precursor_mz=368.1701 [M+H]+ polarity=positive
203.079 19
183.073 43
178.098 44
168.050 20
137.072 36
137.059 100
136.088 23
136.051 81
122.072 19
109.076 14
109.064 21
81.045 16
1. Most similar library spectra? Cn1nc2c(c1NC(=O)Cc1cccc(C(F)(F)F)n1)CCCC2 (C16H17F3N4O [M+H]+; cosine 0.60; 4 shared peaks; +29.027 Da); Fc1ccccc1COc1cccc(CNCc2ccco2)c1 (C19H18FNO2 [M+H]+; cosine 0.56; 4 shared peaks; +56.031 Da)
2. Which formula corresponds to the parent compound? C17H20F3N5O
3. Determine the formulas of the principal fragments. 183.073 C9H9F2N2+; 178.098 C9H12N3O+; 136.051 C6H6N3O+
4. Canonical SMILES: CN(CC1CCc2nc(C(F)(F)F)cn2C1)c1nccn(C2CC2)c1=O
5. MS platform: Bruker timsTOF Pro 2
6. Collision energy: 60 eV
7. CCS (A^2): 176.8
